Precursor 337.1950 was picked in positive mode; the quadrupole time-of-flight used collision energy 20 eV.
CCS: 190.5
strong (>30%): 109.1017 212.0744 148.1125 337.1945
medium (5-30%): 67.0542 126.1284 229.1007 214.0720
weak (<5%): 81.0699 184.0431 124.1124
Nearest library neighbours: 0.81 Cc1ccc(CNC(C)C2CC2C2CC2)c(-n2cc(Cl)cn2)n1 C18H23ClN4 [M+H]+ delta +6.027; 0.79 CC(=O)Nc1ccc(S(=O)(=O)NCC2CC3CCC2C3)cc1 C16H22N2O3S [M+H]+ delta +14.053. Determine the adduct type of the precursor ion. [M+H]+. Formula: C18H28N2O2S. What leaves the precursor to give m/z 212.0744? C8H15N. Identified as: N,N-dimethyl-4-[1-({spiro[3.4]octan-1-yl}amino)ethyl]benzene-1-sulfonamide. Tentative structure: CC(NC1CCC12CCCC2)c1ccc(S(=O)(=O)N(C)C)cc1.
